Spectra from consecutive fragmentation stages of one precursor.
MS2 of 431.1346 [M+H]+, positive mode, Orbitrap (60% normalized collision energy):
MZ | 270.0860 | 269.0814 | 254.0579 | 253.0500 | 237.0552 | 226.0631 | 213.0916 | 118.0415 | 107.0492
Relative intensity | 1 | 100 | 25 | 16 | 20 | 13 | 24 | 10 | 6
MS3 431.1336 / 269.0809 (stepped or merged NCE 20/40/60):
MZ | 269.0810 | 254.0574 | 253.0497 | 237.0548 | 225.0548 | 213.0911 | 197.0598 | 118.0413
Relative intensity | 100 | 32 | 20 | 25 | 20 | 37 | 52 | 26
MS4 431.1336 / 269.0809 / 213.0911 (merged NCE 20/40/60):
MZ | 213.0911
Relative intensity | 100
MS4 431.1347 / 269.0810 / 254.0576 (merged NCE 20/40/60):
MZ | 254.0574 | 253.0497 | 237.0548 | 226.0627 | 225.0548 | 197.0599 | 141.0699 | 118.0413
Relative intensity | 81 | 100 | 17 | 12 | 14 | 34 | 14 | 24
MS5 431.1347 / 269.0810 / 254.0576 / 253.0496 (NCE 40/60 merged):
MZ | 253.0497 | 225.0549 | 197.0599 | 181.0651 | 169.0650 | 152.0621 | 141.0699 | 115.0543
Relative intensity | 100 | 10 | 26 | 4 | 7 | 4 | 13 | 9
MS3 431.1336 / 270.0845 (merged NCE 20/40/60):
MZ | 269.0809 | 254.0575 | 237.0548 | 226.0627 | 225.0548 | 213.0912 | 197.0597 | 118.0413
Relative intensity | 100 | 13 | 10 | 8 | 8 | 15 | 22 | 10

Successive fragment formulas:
C22H23O9+, minus C6H10O5 gives C16H13O4+, minus C2O2 gives C14H13O2+
C22H23O9+, minus C6H10O5 gives C16H13O4+, minus CH3 gives C15H10O4+, minus H gives C15H9O4+
Chemical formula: C22H22O9. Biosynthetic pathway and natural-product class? Shikimates and Phenylpropanoids / Isoflavonoids. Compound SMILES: COc1ccc(-c2coc3cc(OC4OC(CO)C(O)C(O)C4O)ccc3c2=O)cc1. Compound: Ononin.
